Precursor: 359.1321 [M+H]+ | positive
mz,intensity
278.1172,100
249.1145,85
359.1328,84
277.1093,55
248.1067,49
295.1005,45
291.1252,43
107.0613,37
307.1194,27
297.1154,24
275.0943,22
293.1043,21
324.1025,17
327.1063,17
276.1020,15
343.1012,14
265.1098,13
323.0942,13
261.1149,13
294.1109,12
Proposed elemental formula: C18H16F2N4O2
Which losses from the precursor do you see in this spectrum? CH4O (methanol) to 327.1063
What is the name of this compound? 2-{2-[4-(difluoromethoxy)-3-methoxyphenyl]ethenyl}-4-(1-methyl-1H-pyrazol-4-yl)pyrimidine
Compound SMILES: COc1cc(C=Cc2nccc(-c3cnn(C)c3)n2)ccc1OC(F)F
MS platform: Bruker timsTOF Pro 2
Which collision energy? 40 eV
CCS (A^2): 191.7
